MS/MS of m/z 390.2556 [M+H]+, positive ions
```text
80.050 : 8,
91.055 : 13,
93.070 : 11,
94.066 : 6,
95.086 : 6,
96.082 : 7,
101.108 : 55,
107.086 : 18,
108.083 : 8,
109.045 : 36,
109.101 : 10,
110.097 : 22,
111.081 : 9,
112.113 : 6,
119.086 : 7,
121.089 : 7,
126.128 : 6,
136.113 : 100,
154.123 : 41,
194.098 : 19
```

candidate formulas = C13H34F2N7O2P (+0.9 ppm), C22H32FN3O2 (+1.2 ppm), C19H36ClF4N (+2.8 ppm), C12H33F2N9OS (-3.5 ppm); 32 CHNOPSFCl formulas within 10 ppm
formula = C22H32FN3O2
diagnostic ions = 109.045 = fluorobenzyl; 91.055 = benzyl/tropylium
smiles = CC(CC(=O)N1CCCN(C(=O)Cc2cccc(F)c2)CC1)C1CCNCC1
instrument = Bruker timsTOF Pro 2
collision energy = 60 eV
ccs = 186.3
